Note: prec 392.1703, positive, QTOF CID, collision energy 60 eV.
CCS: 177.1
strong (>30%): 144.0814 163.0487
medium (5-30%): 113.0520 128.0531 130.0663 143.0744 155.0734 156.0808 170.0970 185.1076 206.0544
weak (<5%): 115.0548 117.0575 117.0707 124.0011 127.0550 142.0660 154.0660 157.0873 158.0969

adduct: [M+H]+
formula: C19H20F3N5O
smiles: Cn1cc(C(NC(=O)N2CCCn3c(cc4ccccc43)C2)C(F)(F)F)cn1
name: N-[2,2,2-trifluoro-1-(1-methyl-1H-pyrazol-4-yl)ethyl]-1H,2H,3H,4H,5H-[1,4]diazepino[1,2-a]indole-2-carboxamide
